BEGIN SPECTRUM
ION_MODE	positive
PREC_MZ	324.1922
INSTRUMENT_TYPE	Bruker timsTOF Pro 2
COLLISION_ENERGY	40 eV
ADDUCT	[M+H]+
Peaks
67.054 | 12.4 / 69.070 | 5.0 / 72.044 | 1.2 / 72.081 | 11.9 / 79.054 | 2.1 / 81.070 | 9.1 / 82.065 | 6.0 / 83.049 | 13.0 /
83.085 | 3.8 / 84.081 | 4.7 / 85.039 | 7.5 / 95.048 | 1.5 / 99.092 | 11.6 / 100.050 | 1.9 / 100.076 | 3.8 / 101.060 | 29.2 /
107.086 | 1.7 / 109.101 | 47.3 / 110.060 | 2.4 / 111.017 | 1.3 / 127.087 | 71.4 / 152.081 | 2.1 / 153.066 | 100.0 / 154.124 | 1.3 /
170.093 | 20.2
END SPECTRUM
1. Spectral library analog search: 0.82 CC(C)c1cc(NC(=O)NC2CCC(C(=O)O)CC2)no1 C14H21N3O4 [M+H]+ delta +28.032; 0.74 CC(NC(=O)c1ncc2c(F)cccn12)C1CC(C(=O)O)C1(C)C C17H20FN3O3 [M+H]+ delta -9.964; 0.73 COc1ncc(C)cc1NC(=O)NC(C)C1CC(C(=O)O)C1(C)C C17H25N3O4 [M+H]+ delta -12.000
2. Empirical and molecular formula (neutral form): C16H25N3O4
3. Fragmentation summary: 153.066 C7H9N2O2+, 127.087 C6H11N2O+, 109.101 C8H13+
4. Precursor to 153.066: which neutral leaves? C9H17NO2
5. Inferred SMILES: CC(C)c1cc(NC(=O)NC(C)C2CC(C(=O)O)C2(C)C)no1
